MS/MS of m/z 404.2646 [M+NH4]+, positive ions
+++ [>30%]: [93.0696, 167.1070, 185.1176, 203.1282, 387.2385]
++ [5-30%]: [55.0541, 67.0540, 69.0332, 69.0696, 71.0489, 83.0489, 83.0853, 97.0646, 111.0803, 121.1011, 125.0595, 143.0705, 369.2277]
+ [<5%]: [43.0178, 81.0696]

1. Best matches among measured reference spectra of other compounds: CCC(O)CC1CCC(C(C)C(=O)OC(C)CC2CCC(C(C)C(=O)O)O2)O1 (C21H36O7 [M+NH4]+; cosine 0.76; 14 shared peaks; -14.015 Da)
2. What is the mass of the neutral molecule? 386.2305
3. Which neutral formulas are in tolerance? C20H34O7 (+0.8 ppm), C11H28F2N10O3 (-1.6 ppm), C17H35FO8 (-2.1 ppm), C21H30N4O3 (-2.6 ppm); 28 CHNOPSFCl formulas within 5 ppm
4. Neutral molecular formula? C20H34O7
5. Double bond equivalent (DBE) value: 4
6. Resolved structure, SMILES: CC(O)CC1CCC(C(C)C(=O)OC(C)CC2CCC(C(C)C(=O)O)O2)O1
7. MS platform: Orbitrap ID-X
8. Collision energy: stepped or merged NCE 15/20/60
